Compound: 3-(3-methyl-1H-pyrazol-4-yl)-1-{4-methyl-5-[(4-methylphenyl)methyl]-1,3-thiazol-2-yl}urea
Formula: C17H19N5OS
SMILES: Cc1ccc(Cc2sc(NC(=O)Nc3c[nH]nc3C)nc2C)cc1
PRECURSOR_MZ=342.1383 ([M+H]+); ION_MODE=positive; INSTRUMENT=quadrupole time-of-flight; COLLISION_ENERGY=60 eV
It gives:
strong (>30%): 105.0708
medium (5-30%): 77.0398 79.0551 103.0550 128.0629 144.0830 145.0891 219.0959 245.0755
weak (<5%): 81.0457 142.0786 143.0861
